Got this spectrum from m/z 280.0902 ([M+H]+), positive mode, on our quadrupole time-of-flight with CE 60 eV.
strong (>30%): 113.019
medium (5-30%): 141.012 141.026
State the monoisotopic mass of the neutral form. 279.0819
Composition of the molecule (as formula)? C13H11F2N3O2
Key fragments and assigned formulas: 113.019 C6H3F2+
Structural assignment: Fc1cccc(C(=O)NCc2nc(C3CC3)no2)c1F
